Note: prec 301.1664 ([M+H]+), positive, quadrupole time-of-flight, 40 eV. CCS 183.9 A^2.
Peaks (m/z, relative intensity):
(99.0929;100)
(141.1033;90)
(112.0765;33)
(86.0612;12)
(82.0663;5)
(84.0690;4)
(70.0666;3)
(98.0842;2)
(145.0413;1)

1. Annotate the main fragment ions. 141.1033 C7H13N2O+; 112.0765 C6H10NO+; 99.0929 C5H11N2+; 86.0612 C4H8NO+; 84.0690 C4H8N2+; 82.0663 C5H8N+
2. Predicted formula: C16H20N4O2
3. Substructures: amide, tertiary amine, nitrile, benzene ring, piperazine
4. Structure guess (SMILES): N1(CCC(=O)Nc2ccc(C#N)cc2)CCN(C(C)=O)CC1
